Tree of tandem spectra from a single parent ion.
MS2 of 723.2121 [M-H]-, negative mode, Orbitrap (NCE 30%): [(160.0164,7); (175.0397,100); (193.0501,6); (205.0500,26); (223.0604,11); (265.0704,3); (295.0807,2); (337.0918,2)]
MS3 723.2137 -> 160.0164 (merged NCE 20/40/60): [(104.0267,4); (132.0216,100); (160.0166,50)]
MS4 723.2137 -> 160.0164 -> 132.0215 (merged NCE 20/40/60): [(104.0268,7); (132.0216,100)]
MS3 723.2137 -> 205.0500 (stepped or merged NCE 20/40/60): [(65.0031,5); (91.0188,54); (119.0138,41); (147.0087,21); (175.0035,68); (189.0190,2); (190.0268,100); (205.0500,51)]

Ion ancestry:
C33H39O18- -(C24H35O15)-> C9H4O3- -(CO)-> C8H4O2-
C33H39O18- -(C22H30O14)-> C11H9O4-
1. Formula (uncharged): C33H40O18
2. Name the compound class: Hydroxycinnamic acids and derivatives
3. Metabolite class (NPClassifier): Shikimates and Phenylpropanoids > Phenylpropanoids (C6-C3)
4. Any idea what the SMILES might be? COc1cc(C=CC(=O)OC2C(OC(=O)C=Cc3cc(OC)c(O)c(OC)c3)OC(COC3OC(CO)C(O)C(O)C3O)C(O)C2O)ccc1O
5. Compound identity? 1-Sinapoyl-2-feruloylgentiobiose
